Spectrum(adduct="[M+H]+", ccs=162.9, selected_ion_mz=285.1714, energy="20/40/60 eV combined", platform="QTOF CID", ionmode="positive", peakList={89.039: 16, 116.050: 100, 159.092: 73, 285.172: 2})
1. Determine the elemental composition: C16H20N4O
2. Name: 3-({[(5-tert-butyl-1,3,4-oxadiazol-2-yl)methyl](methyl)amino}methyl)benzonitrile
3. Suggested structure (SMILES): CN(Cc1cccc(C#N)c1)Cc1nnc(C(C)(C)C)o1
